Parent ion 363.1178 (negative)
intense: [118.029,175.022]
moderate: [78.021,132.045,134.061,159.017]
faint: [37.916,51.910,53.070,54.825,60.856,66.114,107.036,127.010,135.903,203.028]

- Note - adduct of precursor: [M-H]-
- What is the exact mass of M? 364.1259
- Formula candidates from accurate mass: C16H15F3N6O (-2.4 ppm), C9H22ClFN6O6 (-6.2 ppm), C23H18F2O2 (-6.6 ppm), C10H26ClFN6OS2 (-8.6 ppm); 118 CHNOPSFCl formulas within 10 ppm
- Determine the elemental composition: C16H15F3N6O
- Which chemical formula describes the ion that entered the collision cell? C16H14F3N6O-
- Give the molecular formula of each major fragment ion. 134.061 C8H8NO-; 132.045 C8H6NO-; 118.029 C7H4NO-
- Give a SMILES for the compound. FC(F)(F)c1nnc2ccc(N3CCN(c4ccccc4O)CC3)nn12
- Instrument: Bruker timsTOF Pro 2
- Collision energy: 60 eV
- Collision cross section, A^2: 203.9
